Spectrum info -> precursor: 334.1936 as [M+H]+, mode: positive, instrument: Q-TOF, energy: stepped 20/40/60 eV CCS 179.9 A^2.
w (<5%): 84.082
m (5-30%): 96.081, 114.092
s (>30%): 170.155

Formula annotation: C18H24FN3O2. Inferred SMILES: CC(C)(O)CCN1CCCCC1c1nnc(-c2ccccc2F)o1.
